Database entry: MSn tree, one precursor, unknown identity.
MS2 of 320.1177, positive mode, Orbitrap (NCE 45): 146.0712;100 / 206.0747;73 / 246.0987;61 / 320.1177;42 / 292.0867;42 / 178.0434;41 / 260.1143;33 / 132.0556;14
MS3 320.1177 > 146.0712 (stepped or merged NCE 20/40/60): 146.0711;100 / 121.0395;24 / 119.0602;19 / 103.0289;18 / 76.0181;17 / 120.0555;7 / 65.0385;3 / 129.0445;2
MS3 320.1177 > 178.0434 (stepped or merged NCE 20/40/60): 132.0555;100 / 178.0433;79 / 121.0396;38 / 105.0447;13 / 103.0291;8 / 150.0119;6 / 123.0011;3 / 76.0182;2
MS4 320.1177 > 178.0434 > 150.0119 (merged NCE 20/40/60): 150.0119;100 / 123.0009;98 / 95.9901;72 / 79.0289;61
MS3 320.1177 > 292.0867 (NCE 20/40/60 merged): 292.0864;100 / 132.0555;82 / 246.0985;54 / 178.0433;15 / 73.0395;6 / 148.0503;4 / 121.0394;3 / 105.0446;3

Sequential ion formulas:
C14H18N5O2S+ -(C2H4)-> C12H14N5O2S+
- Ion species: [M+H]+
- Give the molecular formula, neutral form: C14H17N5O2S
- Candidate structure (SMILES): CC(=O)NCc1nc(-c2ccc(N3CCSCC3)nc2)no1
- Which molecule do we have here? N-({3-[6-(THIOMORPHOLIN-4-YL)PYRIDIN-3-YL]-1,2,4-OXADIAZOL-5-YL}METHYL)ACETAMIDE
